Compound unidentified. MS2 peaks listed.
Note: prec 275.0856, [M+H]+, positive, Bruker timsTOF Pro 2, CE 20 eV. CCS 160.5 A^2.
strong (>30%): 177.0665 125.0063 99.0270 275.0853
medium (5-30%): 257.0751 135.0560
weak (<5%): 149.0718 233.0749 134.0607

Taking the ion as [M+H]+, the neutral mass is 275.0856 - 1.0073 = 274.0783 Da.
Filtering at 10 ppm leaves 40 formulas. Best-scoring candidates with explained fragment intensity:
C11H15FN2O3S -1.5 ppm, 100%
C14H14N2O2S +2.6 ppm, 100%
C7H11FN8OS +8.3 ppm, 100%
Fragment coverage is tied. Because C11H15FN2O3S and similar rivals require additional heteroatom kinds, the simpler C14H14N2O2S is chosen (+2.6 ppm; RDBE 9).
How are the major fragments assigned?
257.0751 C14H13N2OS+, loss of water (H2O)
233.0749 C12H13N2OS+, loss of ketene (C2H2O)
177.0665 C9H9N2O2+, loss of C5H6S
149.0718 C8H9N2O+, loss of C6H6OS
135.0560 C7H7N2O+, loss of C7H8OS
125.0063 C6H5OS+, loss of C8H10N2O
99.0270 C5H7S+, loss of C9H8N2O2
Substructures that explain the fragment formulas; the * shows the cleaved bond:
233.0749 *Nc1cccc(NC(=O)c2sccc2C)c1
177.0665 *C(=O)Nc1cccc(NC(C)=O)c1
149.0718 *Nc1cccc(NC(C)=O)c1
125.0063 *C(=O)c1sccc1C
Solution: N-(3-acetamidophenyl)-3-methylthiophene-2-carboxamide (C14H14N2O2S), SMILES CC(=O)Nc1cccc(NC(=O)c2sccc2C)c1.
